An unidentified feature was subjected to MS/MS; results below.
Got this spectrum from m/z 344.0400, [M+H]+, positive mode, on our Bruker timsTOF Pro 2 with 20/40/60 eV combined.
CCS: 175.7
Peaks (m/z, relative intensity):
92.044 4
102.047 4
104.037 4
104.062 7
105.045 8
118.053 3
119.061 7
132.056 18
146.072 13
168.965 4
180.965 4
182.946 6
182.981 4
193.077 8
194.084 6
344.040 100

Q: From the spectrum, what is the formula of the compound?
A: C16H14BrN3O
Q: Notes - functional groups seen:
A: aniline nitrogen, nitrile, benzene ring, pyridine, morpholine, aryl bromide
Q: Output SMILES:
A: N#Cc1ccc(N2CCOC(c3ccccc3Br)C2)cn1
